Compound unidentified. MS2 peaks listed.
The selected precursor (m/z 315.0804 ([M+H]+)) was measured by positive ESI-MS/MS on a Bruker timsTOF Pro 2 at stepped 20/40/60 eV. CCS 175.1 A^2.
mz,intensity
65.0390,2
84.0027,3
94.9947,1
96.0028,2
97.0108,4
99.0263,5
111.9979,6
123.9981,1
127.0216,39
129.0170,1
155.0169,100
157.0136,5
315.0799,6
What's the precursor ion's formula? C16H15N2O3S+
Fragment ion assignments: 155.0169 C7H7O2S+; 127.0216 C6H7OS+; 111.9979 C5H4OS+; 99.0263 C5H7S+; 97.0108 C5H5S+
Which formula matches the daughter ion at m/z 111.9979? C5H4OS+
What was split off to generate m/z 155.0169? C9H8N2O
Formula: C16H14N2O3S
Note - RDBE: 11
Substructure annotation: ester; methoxy; benzene ring; thiophene; pyrimidine
Report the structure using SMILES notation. COC(=O)c1ccc(Cn2cnc3c(C)cccc3c2=O)s1
